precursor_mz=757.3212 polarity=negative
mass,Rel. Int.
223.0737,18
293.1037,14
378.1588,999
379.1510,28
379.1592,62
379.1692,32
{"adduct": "[2M-H]-", "formula": "C20H21N5O3", "fragments": "378.1588 C20H20N5O3-", "instrument": "Bruker timsTOF Pro 2", "collision_energy": "60 eV", "ccs": "276.1"}
